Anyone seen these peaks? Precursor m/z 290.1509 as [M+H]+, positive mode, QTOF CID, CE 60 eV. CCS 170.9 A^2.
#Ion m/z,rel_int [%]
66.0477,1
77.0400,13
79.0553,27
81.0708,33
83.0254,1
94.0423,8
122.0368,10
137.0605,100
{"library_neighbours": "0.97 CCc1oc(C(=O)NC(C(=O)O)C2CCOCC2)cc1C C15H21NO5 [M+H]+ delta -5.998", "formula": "C15H19N3O3", "smiles": "CCc1oc(C(=O)N2CCC(c3nc(C)no3)C2)cc1C"}
